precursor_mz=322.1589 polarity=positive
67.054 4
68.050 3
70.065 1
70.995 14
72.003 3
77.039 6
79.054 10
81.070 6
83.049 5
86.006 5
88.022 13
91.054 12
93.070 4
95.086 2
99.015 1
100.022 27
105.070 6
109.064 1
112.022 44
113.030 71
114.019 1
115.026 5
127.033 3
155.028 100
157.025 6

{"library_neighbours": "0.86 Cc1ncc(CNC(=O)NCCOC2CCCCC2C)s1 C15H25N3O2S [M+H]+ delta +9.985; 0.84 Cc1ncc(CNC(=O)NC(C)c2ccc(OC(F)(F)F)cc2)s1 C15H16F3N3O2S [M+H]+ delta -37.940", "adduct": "[M+H]+", "candidate_formulas": "C16H20F5N (+0.1 ppm), C16H23N3O2S (+1.6 ppm), C21H20FNO (-4.0 ppm); 33 CHNOPSFCl formulas within 10 ppm", "formula": "C16H23N3O2S", "smiles": "Cc1ncc(CNC(=O)NC2C3CCOC3C23CCCC3)s1", "name": "1-[(2-methyl-1,3-thiazol-5-yl)methyl]-3-{4-oxaspiro[bicyclo[3.2.0]heptane-6,1'-cyclopentan]-7-yl}urea", "instrument": "Bruker timsTOF Pro 2", "collision_energy": "60 eV", "ccs": "183.0"}
